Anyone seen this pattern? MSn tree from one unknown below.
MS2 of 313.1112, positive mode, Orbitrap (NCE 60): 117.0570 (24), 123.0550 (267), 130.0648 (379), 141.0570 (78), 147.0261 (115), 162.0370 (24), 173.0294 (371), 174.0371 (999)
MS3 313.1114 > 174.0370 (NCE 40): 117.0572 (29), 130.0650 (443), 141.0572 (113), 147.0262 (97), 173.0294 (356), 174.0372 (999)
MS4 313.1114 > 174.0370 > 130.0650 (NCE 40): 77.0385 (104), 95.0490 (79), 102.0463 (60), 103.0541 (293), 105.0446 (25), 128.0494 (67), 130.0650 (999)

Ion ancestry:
C16H17N4OS+ -(C6H9N3O)-> C10H8NS+ -(CS)-> C9H8N+
1. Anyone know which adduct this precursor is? [M+H]+
2. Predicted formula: C16H16N4OS
3. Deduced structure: Cc1cc(C(=O)NCc2cccnc2-c2ccsc2)n(C)n1
